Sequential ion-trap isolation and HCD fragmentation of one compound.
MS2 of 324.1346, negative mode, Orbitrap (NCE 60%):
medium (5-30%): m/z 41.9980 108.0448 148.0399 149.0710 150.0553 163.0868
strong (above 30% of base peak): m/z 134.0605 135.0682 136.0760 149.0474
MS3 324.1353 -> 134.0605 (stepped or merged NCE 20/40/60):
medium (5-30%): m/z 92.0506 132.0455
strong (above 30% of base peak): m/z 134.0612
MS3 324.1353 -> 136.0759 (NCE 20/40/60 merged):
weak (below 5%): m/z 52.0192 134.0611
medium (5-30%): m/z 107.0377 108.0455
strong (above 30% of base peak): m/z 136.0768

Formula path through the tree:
C18H18N3O3- -(C10H10N2O2)-> C8H8NO-
C18H18N3O3- -(C10H8N2O2)-> C8H10NO-
ADDUCT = [M-H]-
FORMULA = C18H19N3O3
SMILES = C1CCCc2cc(=O)n(CC(=O)Nc3ccc(C(C)=O)cc3)nc21
